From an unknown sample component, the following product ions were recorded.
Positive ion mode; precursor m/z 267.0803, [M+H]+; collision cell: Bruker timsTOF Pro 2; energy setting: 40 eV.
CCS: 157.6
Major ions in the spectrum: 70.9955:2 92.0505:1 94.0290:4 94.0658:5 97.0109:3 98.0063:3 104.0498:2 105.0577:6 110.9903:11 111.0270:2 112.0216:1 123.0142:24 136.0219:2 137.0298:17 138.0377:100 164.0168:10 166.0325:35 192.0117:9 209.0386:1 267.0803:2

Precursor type [M+H]+; M(neutral) = 267.0803 - 1.0073 = 266.0730 Da.
Neutral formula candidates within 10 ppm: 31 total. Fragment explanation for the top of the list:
C12H14N2O3S +1.9 ppm, 97%
C9H15FN2O4S -2.4 ppm, 72%
C7H15ClN6OS +5.1 ppm, 73%
Fragment-based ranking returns C12H14N2O3S; error = +1.9 ppm, RDBE = 7.
The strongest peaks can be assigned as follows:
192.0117 C9H6NO2S+, loss of C3H9NO
166.0325 C8H8NOS+, loss of C4H7NO2
164.0168 C8H6NOS+, loss of C4H9NO2
138.0377 C7H8NS+, loss of C5H7NO3
137.0298 C7H7NS+, loss of C5H8NO3
123.0142 C6H5NS+, loss of C6H10NO3
110.9903 C5H3OS+, loss of C7H12N2O2
Portions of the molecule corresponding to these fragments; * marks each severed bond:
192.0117 *C(=O)c1nc(-c2ccco2)sc1C
166.0325 *c1nc(-c2ccco2)sc1C
164.0168 *c1nc(-c2ccco2)sc1C
The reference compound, Cc1sc(-c2ccco2)nc1C(=O)NCCCO, has the formula C12H14N2O3S.
